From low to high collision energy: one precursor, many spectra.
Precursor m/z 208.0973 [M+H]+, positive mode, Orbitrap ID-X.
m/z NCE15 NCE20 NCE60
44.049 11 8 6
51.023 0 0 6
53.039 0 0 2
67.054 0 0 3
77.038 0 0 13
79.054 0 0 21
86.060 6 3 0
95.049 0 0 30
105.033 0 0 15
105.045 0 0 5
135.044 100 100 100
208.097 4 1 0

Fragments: 135.044 C8H7O2+, 105.033 C7H5O+, 95.049 C6H7O+, 79.054 C6H7+, 77.038 C6H5+, 44.049 C2H6N+
Formula: C11H13NO3
Smiles: CC(=O)N(C)Cc1ccc2c(c1)OCO2
